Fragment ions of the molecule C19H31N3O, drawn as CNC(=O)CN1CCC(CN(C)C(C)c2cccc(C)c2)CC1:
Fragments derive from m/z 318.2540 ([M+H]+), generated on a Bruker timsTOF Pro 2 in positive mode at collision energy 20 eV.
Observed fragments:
major (above 30% of base peak) at m/z 169.134.
moderate (5-30%) at m/z 119.086, 200.176, 318.254.
